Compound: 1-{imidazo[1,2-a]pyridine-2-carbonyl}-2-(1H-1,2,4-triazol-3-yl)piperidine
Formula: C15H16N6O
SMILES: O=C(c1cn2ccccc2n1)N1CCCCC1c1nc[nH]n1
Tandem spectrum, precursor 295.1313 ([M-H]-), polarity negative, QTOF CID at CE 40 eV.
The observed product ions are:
- large (over 30%): 118.0404 [C6H4N3-],134.0719 [C7H8N3-]
- medium (5 to 30%): 81.0342 [C5H5O-],107.0492,117.0451 [C7H5N2-],160.0519 [C8H6N3O-],177.0775 [C8H9N4O-]
- small (up to 5%): 122.0707 [C6H8N3-],132.0555 [C7H6N3-],295.1334
